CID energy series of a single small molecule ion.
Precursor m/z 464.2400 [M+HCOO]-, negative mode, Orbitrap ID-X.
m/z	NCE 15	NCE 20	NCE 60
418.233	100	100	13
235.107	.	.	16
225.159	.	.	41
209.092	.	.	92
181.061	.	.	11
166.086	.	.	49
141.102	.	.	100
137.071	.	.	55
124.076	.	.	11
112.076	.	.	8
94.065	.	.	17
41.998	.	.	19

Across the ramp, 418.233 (C22H32N3O5-) is the base peak at the low end and 141.102 (C7H13N2O-) at the high end.
Fragments	418.233 C22H32N3O5-; 235.107 C12H15N2O3-; 225.159 C12H21N2O2-; 209.092 C10H13N2O3-; 181.061 C8H9N2O3-; 166.086 C9H12NO2-; 141.102 C7H13N2O-; 137.071 C7H9N2O-
Formula	C22H33N3O5
Smiles	CCOC(=O)c1c(C)[nH]c(C(=O)N2CCC(CC(=O)NCC3CCCO3)CC2)c1C
